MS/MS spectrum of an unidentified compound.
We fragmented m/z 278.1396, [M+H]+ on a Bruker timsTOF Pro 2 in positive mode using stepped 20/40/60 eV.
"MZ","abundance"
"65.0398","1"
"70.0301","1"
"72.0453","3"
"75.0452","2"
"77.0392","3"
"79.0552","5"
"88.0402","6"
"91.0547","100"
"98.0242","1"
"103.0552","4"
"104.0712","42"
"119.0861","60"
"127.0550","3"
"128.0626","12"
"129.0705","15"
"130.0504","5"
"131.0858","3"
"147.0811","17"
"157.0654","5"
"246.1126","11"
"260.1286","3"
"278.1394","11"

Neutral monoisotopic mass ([M+H]+): 278.1396 - 1.0073 = 277.1323 Da
Neutral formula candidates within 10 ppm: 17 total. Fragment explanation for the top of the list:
C15H19NO4 +3.3 ppm, 99%
C9H20N5O3P +7.0 ppm, 98%
C8H16FN7O3 +8.9 ppm, 98%
Result: C15H19NO4 (+3.3 ppm, RDBE 7). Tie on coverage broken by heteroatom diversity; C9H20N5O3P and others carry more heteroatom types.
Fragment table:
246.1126 C14H16NO3+, loss of methanol (CH4O)
147.0811 C10H11O+, loss of C5H9NO3
129.0705 C10H9+, loss of C5H11NO4
128.0626 C10H8+, loss of C5H12NO4
119.0861 C9H11+, loss of C6H9NO4
104.0712 C4H10NO2+, loss of C11H10O2
91.0547 C7H7+, loss of C8H13NO4
Candidate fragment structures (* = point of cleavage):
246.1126 *C(=O)CCNC(=O)C1(c2ccccc2)CC(O)C1
147.0811 *C1(c2ccccc2)CC(O)C1
129.0705 *C1CC(*)(c2ccccc2)C1
128.0626 *C1CC(*)(c2ccccc2)C1
Confirmed: COC(=O)CCNC(=O)C1(c2ccccc2)CC(O)C1 (C15H19NO4).
